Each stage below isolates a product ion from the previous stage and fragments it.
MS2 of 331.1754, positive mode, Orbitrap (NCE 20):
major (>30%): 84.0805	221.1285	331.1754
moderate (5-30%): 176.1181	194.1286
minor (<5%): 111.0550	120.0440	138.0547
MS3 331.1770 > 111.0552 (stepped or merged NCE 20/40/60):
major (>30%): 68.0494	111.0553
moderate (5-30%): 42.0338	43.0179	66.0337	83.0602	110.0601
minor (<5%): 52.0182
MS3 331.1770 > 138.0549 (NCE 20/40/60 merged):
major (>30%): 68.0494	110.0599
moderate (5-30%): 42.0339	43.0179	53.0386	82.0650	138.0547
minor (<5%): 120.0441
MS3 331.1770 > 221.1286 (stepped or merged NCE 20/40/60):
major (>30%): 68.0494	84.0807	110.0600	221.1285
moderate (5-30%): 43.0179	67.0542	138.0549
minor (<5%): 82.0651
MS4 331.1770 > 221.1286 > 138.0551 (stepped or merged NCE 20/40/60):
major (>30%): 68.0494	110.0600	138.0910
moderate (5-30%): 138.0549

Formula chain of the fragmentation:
C17H23N4O3+ -(C12H16N2O2)-> C5H7N2O+
C17H23N4O3+ -(C10H15N3O)-> C7H8NO2+
C17H23N4O3+ -(C5H6N2O)-> C12H17N2O2+ -(C5H9N)-> C7H8NO2+
adduct: [M+H]+
formula: C17H22N4O3
name: 2-(3,5-dimethyl-1,2-oxazol-4-yl)-1-(3-{[(6-methylpyridazin-3-yl)oxy]methyl}pyrrolidin-1-yl)ethan-1-one
smiles: Cc1ccc(OCC2CCN(C(=O)Cc3c(C)noc3C)C2)nn1
